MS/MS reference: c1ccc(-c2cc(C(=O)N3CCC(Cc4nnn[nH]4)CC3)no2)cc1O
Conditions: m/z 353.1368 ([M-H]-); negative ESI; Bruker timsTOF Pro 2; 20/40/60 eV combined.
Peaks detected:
353.137 100 C17H17N6O3-
310.121 6
186.020 47 C10H4NO3-
166.110 11 C7H12N5-
160.041 43 C9H6NO2-
159.033 11
142.030 8 C9H4NO-
131.037 3
118.030 9
117.023 8
93.035 10 C6H5O-
92.026 5 C4H2N3-
91.019 4 C6H3O-
65.999 5 C3NO-
